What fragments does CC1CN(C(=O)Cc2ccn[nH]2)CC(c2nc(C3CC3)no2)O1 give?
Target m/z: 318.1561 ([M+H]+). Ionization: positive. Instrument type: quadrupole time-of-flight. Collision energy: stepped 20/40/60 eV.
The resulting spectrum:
m/z;norm. int.;label
210.124;100.0;C10H16N3O2+
318.157;63.4;C15H20N5O3+
81.046;54.0;C4H5N2+
109.040;23.9;C5H5N2O+
100.077;20.7;C5H10NO+
166.098;13.9;C8H12N3O+
208.109;7.2;C10H14N3O2+
72.082;2.0;C4H10N+
Collision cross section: 176.1
